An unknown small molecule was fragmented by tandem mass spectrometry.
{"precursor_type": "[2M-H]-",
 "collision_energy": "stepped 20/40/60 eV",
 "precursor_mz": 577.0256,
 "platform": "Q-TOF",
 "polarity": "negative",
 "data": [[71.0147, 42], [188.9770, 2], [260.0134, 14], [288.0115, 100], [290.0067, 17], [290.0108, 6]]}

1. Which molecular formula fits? C11H12ClNO4S
2. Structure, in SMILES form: Cc1cc(S(=O)(=O)N2CCC2C(=O)O)ccc1Cl
3. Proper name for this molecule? 1-(4-chloro-3-methylbenzenesulfonyl)azetidine-2-carboxylic acid
